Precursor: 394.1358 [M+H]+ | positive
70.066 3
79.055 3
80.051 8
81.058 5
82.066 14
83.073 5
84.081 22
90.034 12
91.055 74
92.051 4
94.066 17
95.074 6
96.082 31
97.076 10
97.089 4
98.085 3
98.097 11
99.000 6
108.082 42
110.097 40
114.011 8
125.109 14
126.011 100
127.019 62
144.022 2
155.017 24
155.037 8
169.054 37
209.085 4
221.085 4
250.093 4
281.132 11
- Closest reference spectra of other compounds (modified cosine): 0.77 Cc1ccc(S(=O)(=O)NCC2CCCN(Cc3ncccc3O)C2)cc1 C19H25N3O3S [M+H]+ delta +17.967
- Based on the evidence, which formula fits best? C19H24ClN3O2S
- What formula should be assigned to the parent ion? C19H25ClN3O2S+
- MS2 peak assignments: 169.054 C8H10ClN2+; 155.017 C7H7O2S+; 126.011 C6H5ClN+; 110.097 C7H12N+; 108.082 C7H10N+; 96.082 C6H10N+; 91.055 C7H7+; 84.081 C5H10N+
- SMILES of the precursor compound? Cc1ccc(S(=O)(=O)NCC2CCCN(Cc3ncccc3Cl)C2)cc1
- MS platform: Bruker timsTOF Pro 2
- Energy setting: 60 eV
- Collision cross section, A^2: 190.6
